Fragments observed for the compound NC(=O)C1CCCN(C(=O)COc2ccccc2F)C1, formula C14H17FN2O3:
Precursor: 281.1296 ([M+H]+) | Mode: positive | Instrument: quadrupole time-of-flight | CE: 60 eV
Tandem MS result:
m/z (Th)	Relative intensity
65.039	5
67.055	19
68.049	9
74.015	12
75.023	34
77.039	52
82.065	26
84.081	52
92.025	3
94.065	24
95.029	100
96.081	9
97.045	48
110.059	3
125.040	11
126.091	6
Ion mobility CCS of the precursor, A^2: 160.8
